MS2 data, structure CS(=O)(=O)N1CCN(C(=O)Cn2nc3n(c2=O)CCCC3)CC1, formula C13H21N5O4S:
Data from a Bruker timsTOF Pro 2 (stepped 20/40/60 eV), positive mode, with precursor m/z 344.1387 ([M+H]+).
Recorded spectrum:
- 82.065 (150) "C5H8N+"
- 152.082 (999) "C7H10N3O+"
- 177.070 (43) "C6H13N2O2S+"
- 180.077 (74) "C8H10N3O2+"
- 344.139 (497) "C13H22N5O4S+"
Ion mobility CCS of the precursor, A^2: 170.8
